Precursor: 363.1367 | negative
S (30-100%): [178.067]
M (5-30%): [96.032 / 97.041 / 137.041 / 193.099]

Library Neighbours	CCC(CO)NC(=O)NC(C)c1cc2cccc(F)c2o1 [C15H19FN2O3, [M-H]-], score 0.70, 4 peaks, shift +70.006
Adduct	[M+HCOO]-
Neutral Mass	318.1380
Formula	C17H19FN2O3
Rdbe	9
Smiles	CC(NC(=O)NC1C=CC(CO)C1)c1cc2cc(F)ccc2o1
Instrument	Bruker timsTOF Pro 2
Collision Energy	40 eV
Ccs	199.3
